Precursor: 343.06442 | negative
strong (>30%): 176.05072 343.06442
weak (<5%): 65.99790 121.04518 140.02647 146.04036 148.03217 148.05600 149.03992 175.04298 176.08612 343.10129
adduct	[M-H]-
formula	C18H14ClFN2O2
precursor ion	C18H13ClFN2O2-
smiles	n1oc(-c2ccc(F)cc2)cc1CC(=O)Nc1cccc(Cl)c1C
instrument	Orbitrap ID-X
collision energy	20% (normalized)
